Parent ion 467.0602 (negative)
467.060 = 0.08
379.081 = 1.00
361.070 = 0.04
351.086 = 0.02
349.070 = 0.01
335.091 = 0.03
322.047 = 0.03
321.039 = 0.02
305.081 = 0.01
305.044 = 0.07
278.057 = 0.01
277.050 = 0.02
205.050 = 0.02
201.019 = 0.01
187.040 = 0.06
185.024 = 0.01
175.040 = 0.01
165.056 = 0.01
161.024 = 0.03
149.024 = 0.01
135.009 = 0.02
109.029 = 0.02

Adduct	[M-H]-
Formula	C23H16O11
Groups	carboxylic acid; alcohol; benzene ring
Smiles	O=C(O)c1cc(=O)c2c(OCC(O)COc3cccc4oc(C(=O)O)cc(=O)c34)cccc2o1
Name	cromolyn
Instrument	Orbitrap ID-X
Collision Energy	NCE 20
